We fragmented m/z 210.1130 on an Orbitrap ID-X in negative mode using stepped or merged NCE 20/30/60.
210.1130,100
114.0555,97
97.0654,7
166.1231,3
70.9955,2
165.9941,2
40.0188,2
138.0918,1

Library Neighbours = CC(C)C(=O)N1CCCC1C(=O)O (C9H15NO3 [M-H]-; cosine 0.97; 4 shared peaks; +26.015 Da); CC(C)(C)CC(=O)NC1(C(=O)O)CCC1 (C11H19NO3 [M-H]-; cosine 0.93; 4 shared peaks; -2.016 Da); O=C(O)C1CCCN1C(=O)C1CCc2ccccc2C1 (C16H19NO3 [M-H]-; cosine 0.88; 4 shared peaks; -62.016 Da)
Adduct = [M-H]-
Candidate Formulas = C6H18ClN5O (+1.4 ppm), C9H19F2NS (-1.7 ppm), C5H18N5O2P (+2.2 ppm), C11H17NO3 (-2.7 ppm)
Formula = C11H17NO3
Groups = carboxylic acid, amide, pyrrolidine
Smiles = O=C(O)C1CCCN1C(=O)C1CCCC1
